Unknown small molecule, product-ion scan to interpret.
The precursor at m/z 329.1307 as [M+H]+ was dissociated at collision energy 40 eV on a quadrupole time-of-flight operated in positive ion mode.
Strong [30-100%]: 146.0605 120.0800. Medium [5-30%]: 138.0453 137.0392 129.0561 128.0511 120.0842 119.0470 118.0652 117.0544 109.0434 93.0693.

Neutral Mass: 328.1223
Precursor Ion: C18H18FN2O3+
Fragments: 146.0605 C9H8NO+; 137.0392 C8H6FO+; 120.0800 C8H10N+; 118.0652 C8H8N+; 109.0434 C7H6F+; 93.0693 C7H9+
Diagnostic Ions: 109.0434 = fluorobenzyl
Formula: C18H17FN2O3
Rdbe: 11
Groups: urea; benzene ring; aryl fluoride
Smiles: O=C(NCc1cc(F)cc2c1OCOC2)N1Cc2ccccc2C1
